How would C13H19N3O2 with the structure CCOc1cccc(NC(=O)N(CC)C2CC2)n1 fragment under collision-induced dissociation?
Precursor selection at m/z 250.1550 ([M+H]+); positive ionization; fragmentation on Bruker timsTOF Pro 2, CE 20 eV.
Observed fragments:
strong (>30%): 165.0664 [C8H9N2O2+] 137.0352 [C6H5N2O2+]
medium (5-30%): 250.1560 [C13H20N3O2+] 86.0977 [C5H12N+]
Collision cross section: 157.9
